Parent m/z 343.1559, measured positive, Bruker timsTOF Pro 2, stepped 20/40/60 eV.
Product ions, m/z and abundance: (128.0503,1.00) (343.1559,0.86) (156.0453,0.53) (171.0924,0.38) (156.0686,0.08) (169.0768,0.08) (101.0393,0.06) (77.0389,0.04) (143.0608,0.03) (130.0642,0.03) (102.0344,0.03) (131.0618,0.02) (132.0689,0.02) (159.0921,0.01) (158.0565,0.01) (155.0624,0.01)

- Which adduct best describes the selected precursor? [M+H]+
- Neutral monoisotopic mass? 342.1481
- Looking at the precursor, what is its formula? C21H19N4O+
- What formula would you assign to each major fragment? 171.0924 C11H11N2+; 156.0453 C10H6NO+; 128.0503 C9H6N+
- What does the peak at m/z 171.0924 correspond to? C11H11N2+
- Going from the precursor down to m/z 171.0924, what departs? C10H8N2O
- Fingerprint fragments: 77.0389 = phenyl
- What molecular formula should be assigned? C21H18N4O
- From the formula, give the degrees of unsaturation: 15
- Which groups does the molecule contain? amide, benzene ring, pyridine, imidazole
- SMILES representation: O=C(NCc1nc2ccccc2n1C1CC1)c1cncc2ccccc12
